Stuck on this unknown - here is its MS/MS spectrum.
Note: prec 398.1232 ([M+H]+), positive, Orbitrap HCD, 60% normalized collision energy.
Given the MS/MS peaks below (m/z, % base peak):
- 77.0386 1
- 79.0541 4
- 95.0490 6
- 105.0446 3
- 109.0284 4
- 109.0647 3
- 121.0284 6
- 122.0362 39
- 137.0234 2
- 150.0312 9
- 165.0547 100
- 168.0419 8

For [M+H]+ the neutral molecule weighs 398.1232 - 1.0073 = 397.1159.
Candidates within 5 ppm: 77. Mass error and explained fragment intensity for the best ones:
C11H17F2N7O7 +0.4 ppm, 100%
C21H19NO7 -0.6 ppm, 99%
C13H23N3O9S +1.1 ppm, 100%
C16H20ClN5O5 +1.6 ppm, 100%
Result: C21H19NO7 (-0.6 ppm, RDBE 13). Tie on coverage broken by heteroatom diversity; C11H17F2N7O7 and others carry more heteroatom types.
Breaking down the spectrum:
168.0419 C8H8O4+, loss of C13H12NO3
165.0547 C9H9O3+, loss of C12H11NO4
150.0312 C8H6O3+, loss of C13H14NO4
122.0362 C7H6O2+, loss of C14H14NO5
95.0490 C6H7O+, loss of C15H13NO6
Substructure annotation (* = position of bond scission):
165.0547 *C(=O)c1cccc(OC)c1OC
Result: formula C21H19NO7, SMILES O1CCOc2cc(-c3cc(COC(=O)c4cccc(OC)c4OC)no3)ccc21
